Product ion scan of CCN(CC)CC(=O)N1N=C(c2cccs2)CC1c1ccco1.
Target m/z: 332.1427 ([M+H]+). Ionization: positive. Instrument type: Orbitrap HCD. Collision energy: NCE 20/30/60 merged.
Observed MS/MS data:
Mass	rel. int.	annotation
58.0648	11	C3H8N+
86.0960	100	C5H12N+
194.0632	13
332.1417	23	C17H22N3O2S+
